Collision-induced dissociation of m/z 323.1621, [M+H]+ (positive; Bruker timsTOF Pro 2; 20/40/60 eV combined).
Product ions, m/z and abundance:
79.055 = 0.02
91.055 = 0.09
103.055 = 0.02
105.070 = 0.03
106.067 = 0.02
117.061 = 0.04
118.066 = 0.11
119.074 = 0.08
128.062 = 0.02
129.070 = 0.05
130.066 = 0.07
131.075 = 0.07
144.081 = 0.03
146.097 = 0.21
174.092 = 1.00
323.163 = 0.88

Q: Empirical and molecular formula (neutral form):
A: C17H18N6O
Q: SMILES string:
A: Cn1ncc2c(NCc3cccc(N4CCCC4=O)c3)ncnc21
Q: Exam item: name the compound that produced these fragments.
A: 1-{3-[({1-methyl-1H-pyrazolo[3,4-d]pyrimidin-4-yl}amino)methyl]phenyl}pyrrolidin-2-one
